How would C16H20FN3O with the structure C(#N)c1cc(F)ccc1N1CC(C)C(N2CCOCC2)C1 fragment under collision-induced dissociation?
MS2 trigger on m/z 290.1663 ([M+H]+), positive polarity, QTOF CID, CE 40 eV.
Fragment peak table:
>30% | 147.0358 [C8H4FN2+] 149.0516 [C8H6FN2+] 186.0719 [C12H9FN+] 203.0987 [C12H12FN2+]
5-30% | 187.0705 185.0642 [C12H8FN+] 163.0670 [C9H8FN2+] 161.0554 100.0760 [C5H10NO+] 162.0630 122.0407 [C7H5FN+] 175.0690 [C10H8FN2+] 88.0766 [C4H10NO+] 120.0250 [C7H3FN+] 176.0845
<5% | 201.0833 [C12H10FN2+] 148.0561 [C9H7FN+] 248.1203 [C13H15FN3O+] 112.0761 [C6H10NO+] 113.0838 [C6H11NO+]
CCS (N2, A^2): 162.2
